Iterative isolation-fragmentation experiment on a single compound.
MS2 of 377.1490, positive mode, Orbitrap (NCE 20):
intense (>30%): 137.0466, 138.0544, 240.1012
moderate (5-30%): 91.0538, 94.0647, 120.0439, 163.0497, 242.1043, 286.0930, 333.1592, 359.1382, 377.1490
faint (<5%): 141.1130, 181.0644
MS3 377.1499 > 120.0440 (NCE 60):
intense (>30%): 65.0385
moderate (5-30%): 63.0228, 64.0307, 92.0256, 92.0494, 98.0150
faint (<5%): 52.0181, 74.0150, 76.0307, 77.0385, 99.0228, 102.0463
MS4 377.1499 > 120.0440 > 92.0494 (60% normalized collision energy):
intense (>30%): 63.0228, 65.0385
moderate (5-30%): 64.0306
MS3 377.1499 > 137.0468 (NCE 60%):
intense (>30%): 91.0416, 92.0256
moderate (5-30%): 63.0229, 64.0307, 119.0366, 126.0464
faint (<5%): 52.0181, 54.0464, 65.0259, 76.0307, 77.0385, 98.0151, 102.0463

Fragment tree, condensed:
C22H21N2O4+ -(C15H15NO3)-> C7H6NO+ -(CO)-> C6H6N+
C22H21N2O4+ -(C15H14NO2)-> C7H7NO2+
Which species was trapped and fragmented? [M+H]+
What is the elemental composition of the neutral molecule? C22H20N2O4
Candidate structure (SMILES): COc1cc(C=NNc2ccccc2C(=O)O)ccc1OCc1ccccc1
